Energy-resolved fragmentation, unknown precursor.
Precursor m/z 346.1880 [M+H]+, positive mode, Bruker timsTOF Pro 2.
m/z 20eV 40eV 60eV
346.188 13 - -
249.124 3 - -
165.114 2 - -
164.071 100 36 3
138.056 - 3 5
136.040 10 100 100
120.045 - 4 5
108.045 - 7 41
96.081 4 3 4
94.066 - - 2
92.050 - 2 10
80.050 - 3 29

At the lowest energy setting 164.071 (C9H10NO2+) is the base peak; at the highest, 136.040 (C7H6NO2+) is.
Q: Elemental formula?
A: C17H23N5O3
Q: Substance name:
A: 1-(2-ethoxy-6-methylpyridine-3-carbonyl)-3-[(1H-1,2,3-triazol-1-yl)methyl]piperidin-3-ol
Q: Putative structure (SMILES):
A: CCOc1nc(C)ccc1C(=O)N1CCCC(O)(Cn2ccnn2)C1
